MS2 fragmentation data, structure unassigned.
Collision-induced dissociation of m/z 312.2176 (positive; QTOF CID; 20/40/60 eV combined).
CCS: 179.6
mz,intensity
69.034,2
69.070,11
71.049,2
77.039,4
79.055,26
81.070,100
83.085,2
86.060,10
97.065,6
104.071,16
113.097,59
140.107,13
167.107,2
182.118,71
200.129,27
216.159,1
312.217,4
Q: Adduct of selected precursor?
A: [M+H]+
Q: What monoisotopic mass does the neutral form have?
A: 311.2097
Q: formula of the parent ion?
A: C17H30NO4+
Q: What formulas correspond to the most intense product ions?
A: 182.118 C10H16NO2+; 113.097 C7H13O+; 81.070 C6H9+
Q: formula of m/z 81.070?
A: C6H9+
Q: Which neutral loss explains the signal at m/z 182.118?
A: C7H14O2
Q: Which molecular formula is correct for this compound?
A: C17H29NO4
Q: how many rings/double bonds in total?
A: 4
Q: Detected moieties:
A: ester; amide; methoxy
Q: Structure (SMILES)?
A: COC1CCCC(OC(=O)CC(C)NC(=O)C2CCCC2)C1
